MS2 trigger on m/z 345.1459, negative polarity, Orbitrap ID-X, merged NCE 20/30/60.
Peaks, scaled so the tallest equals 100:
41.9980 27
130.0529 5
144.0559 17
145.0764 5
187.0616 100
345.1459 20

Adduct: [M-H]-
Formula: C19H18N6O
Smiles: Cn1c(CCNC(=O)c2cc(-c3ccccn3)n[nH]2)nc2ccccc21
